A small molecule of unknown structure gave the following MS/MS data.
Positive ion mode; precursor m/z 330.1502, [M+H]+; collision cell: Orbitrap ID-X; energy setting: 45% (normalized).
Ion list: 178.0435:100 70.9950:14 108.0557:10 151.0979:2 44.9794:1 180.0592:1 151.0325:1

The [M+H]+ assignment implies a neutral mass of 330.1502 - 1.0073 = 329.1429 Da.
24 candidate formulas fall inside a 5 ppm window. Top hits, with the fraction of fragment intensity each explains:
C12H20FN7OS -1.5 ppm, 100%
C15H19N7S +2.0 ppm, 100%
C14H23F4NOS -2.2 ppm, 89%
C14H24ClN5S -3.6 ppm, 100%
Tied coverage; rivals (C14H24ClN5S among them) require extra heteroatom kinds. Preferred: C15H19N7S, +2.0 ppm, RDBE 10.
Diagnostic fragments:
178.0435 C8H8N3S+, loss of C7H12N4
108.0557 C5H6N3+, loss of C10H14N4S
Substructures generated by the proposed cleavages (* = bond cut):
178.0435 *Cc1csc(-c2ccn(C)n2)n1
So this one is 1-{[2-(1-methyl-1H-pyrazol-3-yl)-1,3-thiazol-4-yl]methyl}-4-(4H-1,2,4-triazol-3-yl)piperidine, C15H19N7S, with SMILES Cn1ccc(-c2nc(CN3CCC(c4ncn[nH]4)CC3)cs2)n1.
